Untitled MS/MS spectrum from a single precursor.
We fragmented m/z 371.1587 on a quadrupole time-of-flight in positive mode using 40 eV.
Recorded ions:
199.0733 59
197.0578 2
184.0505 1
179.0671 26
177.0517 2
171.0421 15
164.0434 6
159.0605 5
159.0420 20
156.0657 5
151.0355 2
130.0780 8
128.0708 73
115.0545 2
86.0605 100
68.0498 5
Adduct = [M+H]+
Formula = C18H21F3N2O3
Groups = amide, alcohol, benzene ring, pyrrolidine, trifluoromethyl
Smiles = CC(=O)N1CC(O)CC1C(=O)NC1(c2cccc(C(F)(F)F)c2)CCC1
